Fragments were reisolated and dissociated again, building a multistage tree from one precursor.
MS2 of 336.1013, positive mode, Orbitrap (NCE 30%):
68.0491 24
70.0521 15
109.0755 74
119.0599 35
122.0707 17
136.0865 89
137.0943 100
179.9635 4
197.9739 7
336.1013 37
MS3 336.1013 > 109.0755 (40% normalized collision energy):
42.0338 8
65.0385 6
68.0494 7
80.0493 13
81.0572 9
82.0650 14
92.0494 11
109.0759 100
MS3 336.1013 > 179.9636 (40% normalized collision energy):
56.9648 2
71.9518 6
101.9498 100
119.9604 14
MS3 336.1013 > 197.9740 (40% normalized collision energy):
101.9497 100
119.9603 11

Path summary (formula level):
C15H18N3O4S+ -(C9H9NO4S)-> C6H9N2+
ADDUCT: [M+H]+
FORMULA: C15H17N3O4S
SMILES: Cn1cc(NS(=O)(=O)c2ccc(CC(=O)O)cc2)c(C2CC2)n1
